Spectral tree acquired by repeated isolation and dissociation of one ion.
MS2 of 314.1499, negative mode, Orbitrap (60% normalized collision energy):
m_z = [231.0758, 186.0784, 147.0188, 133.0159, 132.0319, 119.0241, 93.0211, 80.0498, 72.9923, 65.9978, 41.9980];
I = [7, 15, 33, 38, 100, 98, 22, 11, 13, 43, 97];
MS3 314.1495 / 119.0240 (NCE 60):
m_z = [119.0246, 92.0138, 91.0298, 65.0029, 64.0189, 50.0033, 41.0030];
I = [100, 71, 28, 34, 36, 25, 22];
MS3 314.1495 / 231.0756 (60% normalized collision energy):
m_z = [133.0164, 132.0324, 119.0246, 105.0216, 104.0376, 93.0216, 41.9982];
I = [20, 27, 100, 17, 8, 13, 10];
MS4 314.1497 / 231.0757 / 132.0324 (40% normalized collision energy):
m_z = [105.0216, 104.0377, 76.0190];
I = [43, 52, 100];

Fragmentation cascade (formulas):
C17H20N3O3-, minus C5H9N gives C12H11N2O3-, minus C5H7O2 gives C7H4N2O-
1. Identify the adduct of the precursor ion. [M-H]-
2. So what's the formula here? C17H21N3O3
3. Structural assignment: CC(C)(C)c1cc(NC(=O)c2ccnc(OCC3CC3)c2)on1
4. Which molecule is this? N-(3-tert-butyl-1,2-oxazol-5-yl)-2-(cyclopropylmethoxy)pyridine-4-carboxamide
